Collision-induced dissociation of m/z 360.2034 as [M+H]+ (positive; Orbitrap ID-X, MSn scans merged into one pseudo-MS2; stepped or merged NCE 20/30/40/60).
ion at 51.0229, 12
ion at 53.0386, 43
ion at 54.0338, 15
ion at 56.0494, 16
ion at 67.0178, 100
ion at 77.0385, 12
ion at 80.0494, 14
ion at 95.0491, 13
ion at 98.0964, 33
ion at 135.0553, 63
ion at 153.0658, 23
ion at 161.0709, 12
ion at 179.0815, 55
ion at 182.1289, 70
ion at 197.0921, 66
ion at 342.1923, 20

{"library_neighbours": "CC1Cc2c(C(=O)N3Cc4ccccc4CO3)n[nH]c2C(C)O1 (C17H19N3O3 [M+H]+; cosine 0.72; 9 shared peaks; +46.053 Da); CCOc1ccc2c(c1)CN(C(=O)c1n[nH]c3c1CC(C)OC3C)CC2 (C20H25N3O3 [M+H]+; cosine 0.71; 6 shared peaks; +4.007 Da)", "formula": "C18H25N5O3", "fragments": "182.1289 C9H16N3O+; 179.0815 C9H11N2O2+; 135.0553 C7H7N2O+; 67.0178 C4H3O+; 53.0386 C4H5+", "smiles": "Cc1noc(C2(C)CCN(C(=O)c3n[nH]c4c3CC(C)OC4C)CC2)n1"}
